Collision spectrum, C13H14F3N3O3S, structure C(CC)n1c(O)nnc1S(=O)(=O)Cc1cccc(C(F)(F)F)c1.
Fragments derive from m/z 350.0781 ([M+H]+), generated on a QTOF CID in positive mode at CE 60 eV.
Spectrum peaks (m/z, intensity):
m/z 109.045: 538 C7H6F+ / m/z 119.029: 65 C8H4F+ / m/z 128.050: 22 / m/z 134.040: 21 / m/z 139.035: 69 C8H5F2+ / m/z 140.044: 34 / m/z 141.049: 38 / m/z 147.036: 31 / m/z 159.042: 999 C8H6F3+ / m/z 166.046: 21 / m/z 184.052: 33 / m/z 224.063: 60
